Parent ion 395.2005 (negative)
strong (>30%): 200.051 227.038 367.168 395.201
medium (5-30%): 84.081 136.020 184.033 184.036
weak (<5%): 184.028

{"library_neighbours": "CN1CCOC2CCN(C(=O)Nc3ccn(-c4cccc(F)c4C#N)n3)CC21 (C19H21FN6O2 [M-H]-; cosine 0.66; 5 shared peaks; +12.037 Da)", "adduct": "[M-H]-", "formula": "C21H25FN6O", "precursor_ion": "C21H24FN6O-", "fragments": "367.168 C19H20FN6O-, 227.038 C11H4FN4O-, 184.033 C10H3FN3-, 84.081 C5H10N-", "smiles": "CC1CN(C(=O)Nc2ccn(-c3cccc(F)c3C#N)n2)CCN(C2CCC2)C1", "instrument": "Bruker timsTOF Pro 2", "collision_energy": "40 eV", "ccs": "204.8"}
